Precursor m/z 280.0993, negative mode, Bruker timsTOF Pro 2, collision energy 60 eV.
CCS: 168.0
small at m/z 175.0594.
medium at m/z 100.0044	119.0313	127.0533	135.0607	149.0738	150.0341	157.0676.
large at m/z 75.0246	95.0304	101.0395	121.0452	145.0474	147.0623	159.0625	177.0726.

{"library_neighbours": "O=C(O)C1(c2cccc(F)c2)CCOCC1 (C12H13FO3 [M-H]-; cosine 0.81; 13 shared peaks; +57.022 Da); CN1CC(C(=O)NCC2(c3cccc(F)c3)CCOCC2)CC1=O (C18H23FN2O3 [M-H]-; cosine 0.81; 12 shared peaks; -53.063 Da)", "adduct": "[M-H]-", "neutral_mass": "281.1063", "formula": "C14H16FNO4", "precursor_ion": "C14H15FNO4-", "fragments": "177.0726 C11H10FO-, 159.0625 C11H8F-, 147.0623 C10H8F-, 145.0474 C10H6F-, 121.0452 C8H6F-, 119.0313 C8H4F-, 101.0395 C8H5-, 95.0304 C6H4F-", "smiles": "O=C(O)CNC(=O)C1(c2cccc(F)c2)CCOCC1"}
